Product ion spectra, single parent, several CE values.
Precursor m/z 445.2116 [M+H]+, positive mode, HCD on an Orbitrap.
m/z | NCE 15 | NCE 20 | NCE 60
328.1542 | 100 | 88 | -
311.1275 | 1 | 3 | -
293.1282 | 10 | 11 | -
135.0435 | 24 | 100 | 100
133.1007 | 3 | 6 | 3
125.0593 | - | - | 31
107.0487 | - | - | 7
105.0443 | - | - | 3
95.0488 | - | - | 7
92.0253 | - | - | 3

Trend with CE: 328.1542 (C19H22NO4+) dominant early, 135.0435 (C8H7O2+) dominant late.
{"fragments": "328.1542 C19H22NO4+, 293.1282 C18H17N2O2+, 135.0435 C8H7O2+, 125.0593 C7H9O2+", "formula": "C27H28N2O4", "smiles": "CCOc1ccc(C(CNC(=O)c2cccc(OC)c2)c2c[nH]c3ccccc23)cc1OC"}
